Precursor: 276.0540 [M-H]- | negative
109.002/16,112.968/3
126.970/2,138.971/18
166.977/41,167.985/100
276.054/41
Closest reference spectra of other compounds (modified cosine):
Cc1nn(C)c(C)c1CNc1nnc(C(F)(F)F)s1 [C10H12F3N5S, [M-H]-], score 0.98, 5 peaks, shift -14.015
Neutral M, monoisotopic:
277.0609
Which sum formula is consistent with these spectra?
C9H10F3N5S
Write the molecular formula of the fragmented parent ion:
C9H9F3N5S-
Which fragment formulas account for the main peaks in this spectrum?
167.985 C3HF3N3S-
Connectivity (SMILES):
Cc1c(CNc2nnc(C(F)(F)F)s2)cnn1C
Instrument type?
Bruker timsTOF Pro 2
Energy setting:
20/40/60 eV combined
Collision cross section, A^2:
157.6
